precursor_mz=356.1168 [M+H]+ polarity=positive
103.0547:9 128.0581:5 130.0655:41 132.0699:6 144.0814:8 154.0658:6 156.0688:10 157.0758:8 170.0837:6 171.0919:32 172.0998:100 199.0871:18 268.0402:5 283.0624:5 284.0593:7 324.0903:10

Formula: C19H18ClN3O2
Precursor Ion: C19H19ClN3O2+
Fragments: 324.0903 C18H15ClN3O+, 199.0871 C12H11N2O+, 172.0998 C11H12N2+, 171.0919 C11H11N2+, 156.0688 C10H8N2+
Smiles: c1(C(=O)Nc2cc(Cl)ccc2OC)ccc(-n2nc(C)cc2C)cc1
Instrument: Bruker timsTOF Pro 2
Collision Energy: 60 eV
Ccs: 196.1
